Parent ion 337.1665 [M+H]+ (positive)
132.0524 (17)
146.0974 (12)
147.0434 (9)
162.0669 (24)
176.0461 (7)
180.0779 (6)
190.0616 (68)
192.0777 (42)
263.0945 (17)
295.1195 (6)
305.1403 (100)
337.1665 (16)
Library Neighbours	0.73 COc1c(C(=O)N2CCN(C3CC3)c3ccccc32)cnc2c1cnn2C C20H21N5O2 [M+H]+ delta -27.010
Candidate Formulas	C13H25ClF4N2O (+0.2 ppm), C19H20N4O2 (+1.8 ppm), C18H25ClN2O2 (-3.7 ppm), C16H24N4O2S (-8.3 ppm), C19H25FO2S (+9.8 ppm); 44 CHNOPSFCl formulas within 10 ppm
Formula	C19H20N4O2
Rdbe	12
Smiles	COc1c(C(=O)N2CC(C)Cc3ccccc32)cnc2c1cnn2C
Instrument	Bruker timsTOF Pro 2
Collision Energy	40 eV
Ccs	177.3
